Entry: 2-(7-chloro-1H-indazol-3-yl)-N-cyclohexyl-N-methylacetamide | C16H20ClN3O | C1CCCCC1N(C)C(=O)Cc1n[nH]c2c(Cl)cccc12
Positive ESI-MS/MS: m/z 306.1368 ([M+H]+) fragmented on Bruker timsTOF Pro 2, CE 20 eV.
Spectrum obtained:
- High (30-100%): 224.059 / 306.137
- Mid (5-30%): 193.017 / 206.049 / 165.022
